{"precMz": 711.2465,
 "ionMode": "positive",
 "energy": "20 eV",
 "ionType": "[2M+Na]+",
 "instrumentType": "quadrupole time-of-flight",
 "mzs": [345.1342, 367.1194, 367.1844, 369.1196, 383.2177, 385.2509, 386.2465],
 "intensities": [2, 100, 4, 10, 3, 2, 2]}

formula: C19H21ClN2O2
precursor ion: C38H42Cl2N4NaO4+
